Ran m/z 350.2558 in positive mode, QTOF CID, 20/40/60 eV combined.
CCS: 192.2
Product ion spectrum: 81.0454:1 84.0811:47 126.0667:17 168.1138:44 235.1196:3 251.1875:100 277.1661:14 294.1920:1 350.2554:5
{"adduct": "[M+H]+", "neutral_mass": "349.2478", "fragments": "277.1661 C14H21N4O2+, 251.1875 C13H23N4O+, 235.1196 C11H15N4O2+, 168.1138 C8H14N3O+, 126.0667 C5H8N3O+, 84.0811 C5H10N+", "formula": "C18H31N5O2", "name": "N-tert-butyl-3-{4-[methyl(propan-2-yl)amino]-6-oxo-1,6-dihydropyridazin-1-yl}piperidine-1-carboxamide", "smiles": "N(C)(c1cnn(C2CCCN(C(=O)NC(C)(C)C)C2)c(=O)c1)C(C)C"}
